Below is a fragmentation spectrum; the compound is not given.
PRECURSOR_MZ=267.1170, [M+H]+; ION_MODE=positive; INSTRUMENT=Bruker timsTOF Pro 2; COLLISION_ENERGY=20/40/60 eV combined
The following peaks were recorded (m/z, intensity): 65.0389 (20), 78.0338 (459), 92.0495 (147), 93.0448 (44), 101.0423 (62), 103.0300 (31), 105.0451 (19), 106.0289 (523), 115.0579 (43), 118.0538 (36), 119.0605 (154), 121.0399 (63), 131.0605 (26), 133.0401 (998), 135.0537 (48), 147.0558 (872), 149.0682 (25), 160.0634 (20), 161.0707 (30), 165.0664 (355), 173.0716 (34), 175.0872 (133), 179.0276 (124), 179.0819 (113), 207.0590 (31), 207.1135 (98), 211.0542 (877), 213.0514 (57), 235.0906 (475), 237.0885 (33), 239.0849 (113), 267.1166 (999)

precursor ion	C13H19N2O2S+
fragments	235.0906 C12H15N2OS+, 211.0542 C9H11N2O2S+, 147.0558 C8H7N2O+, 133.0401 C7H5N2O+, 106.0289 C6H4NO+
formula	C13H18N2O2S
groups	ester; methoxy; aniline nitrogen; thioether; pyridine
smiles	CCC1CN(c2ncccc2C(=O)OC)CCS1
